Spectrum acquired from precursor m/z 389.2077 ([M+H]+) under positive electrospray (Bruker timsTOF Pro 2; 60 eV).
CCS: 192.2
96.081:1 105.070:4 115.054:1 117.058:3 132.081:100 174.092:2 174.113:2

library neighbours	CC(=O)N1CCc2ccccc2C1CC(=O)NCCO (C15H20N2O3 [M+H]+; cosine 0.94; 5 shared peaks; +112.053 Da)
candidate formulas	C21H28N2O5 (+1.5 ppm), C24H27F3O (-2.5 ppm), C14H31ClF2N6S (+4.3 ppm), C17H30FN4O3P (-9.1 ppm); 78 CHNOPSFCl formulas within 10 ppm
formula	C21H28N2O5
fragments	132.081 C9H10N+, 105.070 C8H9+
smiles	COC(C(=O)O)C1CCN(C(=O)CC2c3ccccc3CCN2C(C)=O)CC1
name	2-{1-[2-(2-acetyl-1,2,3,4-tetrahydroisoquinolin-1-yl)acetyl]piperidin-4-yl}-2-methoxyacetic acid
